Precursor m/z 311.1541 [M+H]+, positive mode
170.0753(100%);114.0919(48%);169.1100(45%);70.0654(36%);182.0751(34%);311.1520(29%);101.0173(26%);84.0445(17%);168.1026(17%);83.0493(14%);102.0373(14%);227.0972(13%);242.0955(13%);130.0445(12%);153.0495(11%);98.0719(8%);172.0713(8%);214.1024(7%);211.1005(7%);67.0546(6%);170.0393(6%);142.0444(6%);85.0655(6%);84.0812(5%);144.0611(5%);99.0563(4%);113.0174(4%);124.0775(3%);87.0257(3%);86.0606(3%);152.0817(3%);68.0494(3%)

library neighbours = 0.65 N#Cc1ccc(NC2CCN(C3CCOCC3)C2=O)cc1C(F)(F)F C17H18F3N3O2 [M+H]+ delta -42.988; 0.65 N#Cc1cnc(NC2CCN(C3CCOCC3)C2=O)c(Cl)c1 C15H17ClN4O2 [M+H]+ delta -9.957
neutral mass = 310.1463
candidate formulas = C14H22N4O2S (+1.5 ppm), C12H27N2O3PS (-3.8 ppm), C9H23ClN8S (+4.3 ppm), C11H26N4O2S2 (-9.3 ppm); 28 CHNOPSFCl formulas within 10 ppm
formula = C14H22N4O2S
precursor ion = C14H23N4O2S+
fragments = 227.0972 C9H15N4OS+, 182.0751 C8H12N3S+, 170.0753 C7H12N3S+, 168.1026 C9H14NO2+, 114.0919 C6H12NO+, 84.0445 C4H6NO+, 83.0493 C5H7O+, 70.0654 C4H8N+
diagnostic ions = 70.0654 = pyrrolinium (proline/pyrrolidine immonium)
smiles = CC(C)c1nsc(NC2CCN(C3CCOCC3)C2=O)n1
instrument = Bruker timsTOF Pro 2
collision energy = 40 eV
ccs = 176.3
